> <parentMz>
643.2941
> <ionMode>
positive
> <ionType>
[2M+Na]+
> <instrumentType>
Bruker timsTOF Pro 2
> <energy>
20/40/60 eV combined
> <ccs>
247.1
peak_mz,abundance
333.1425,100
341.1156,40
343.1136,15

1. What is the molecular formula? C15H22N2O5
2. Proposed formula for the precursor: C30H44N4NaO10+
3. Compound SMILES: CC(C)CC(CNC(=O)C(C)NC(=O)c1ccco1)C(=O)O
